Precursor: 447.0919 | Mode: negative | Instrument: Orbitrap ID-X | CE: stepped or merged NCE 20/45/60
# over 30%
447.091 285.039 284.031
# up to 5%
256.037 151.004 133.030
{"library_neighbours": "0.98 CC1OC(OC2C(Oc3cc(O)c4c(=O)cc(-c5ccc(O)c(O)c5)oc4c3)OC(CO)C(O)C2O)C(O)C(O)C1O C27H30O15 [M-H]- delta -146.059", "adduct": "[M-H]-", "candidate_formulas": "C18H17F5N4O2S (-0.1 ppm), C15H29O9PS2 (+0.3 ppm), C26H22ClO3P (-0.7 ppm), C21H20O11 (-3.1 ppm), C19H21N4O5PS (+4.8 ppm); 175 CHNOPSFCl formulas within 5 ppm", "formula": "C21H20O11", "neutral_losses": "C6H10O5 (an anhydrohexose) to 285.039", "rdbe": "12", "np_class": "Shikimates and Phenylpropanoids > Flavonoids", "smiles": "O=c1cc(-c2ccc(O)c(O)c2)oc2cc(OC3OC(CO)C(O)C(O)C3O)cc(O)c12", "name": "Cynaroside"}
